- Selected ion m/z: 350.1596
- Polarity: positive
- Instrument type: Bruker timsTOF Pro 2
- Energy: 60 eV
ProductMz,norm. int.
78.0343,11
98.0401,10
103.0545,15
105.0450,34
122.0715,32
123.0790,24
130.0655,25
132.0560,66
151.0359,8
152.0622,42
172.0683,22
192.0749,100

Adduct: [M+H]+
Precursor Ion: C17H19F3N5+
Formula: C17H18F3N5
Rdbe: 10
Groups: secondary amine; nitrile; benzene ring; trifluoromethyl
Smiles: N#Cc1ccc(C(C)NCc2nnc3n2CCCC3C(F)(F)F)cc1
